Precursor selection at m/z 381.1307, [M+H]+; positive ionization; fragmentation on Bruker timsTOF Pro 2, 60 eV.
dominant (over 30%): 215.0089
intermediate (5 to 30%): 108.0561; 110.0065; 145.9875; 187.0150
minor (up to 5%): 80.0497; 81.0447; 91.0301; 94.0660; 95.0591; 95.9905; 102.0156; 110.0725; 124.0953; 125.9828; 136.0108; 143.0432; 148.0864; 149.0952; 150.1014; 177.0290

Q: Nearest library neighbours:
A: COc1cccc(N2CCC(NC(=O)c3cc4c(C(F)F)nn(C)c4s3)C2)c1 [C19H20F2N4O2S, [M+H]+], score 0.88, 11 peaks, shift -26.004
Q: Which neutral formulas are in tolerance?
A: C16H18F2N6OS (+0.9 ppm), C12H22Cl2N8O2 (-2.2 ppm), C13H25ClN6OS2 (+3.8 ppm); 141 CHNOPSFCl formulas within 10 ppm
Q: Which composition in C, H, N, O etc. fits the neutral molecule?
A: C16H18F2N6OS
Q: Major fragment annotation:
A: 215.0089 C8H5F2N2OS+; 187.0150 C7H5F2N2S+; 150.1014 C8H12N3+; 148.0864 C8H10N3+; 108.0561 C5H6N3+
Q: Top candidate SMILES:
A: Cn1cc(N2CCC(NC(=O)c3cc4c(C(F)F)nn(C)c4s3)C2)cn1
